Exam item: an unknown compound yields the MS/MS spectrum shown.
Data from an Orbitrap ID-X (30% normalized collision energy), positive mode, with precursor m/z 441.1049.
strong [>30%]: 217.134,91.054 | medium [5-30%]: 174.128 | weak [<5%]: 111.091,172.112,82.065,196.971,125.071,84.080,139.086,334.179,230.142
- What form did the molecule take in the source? [M+H]+
- Candidate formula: C20H21BrN6O
- SMILES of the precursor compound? O=C(NC1CCN(Cc2ccccc2)CC1)c1nnn(-c2ccc(Br)cc2)n1
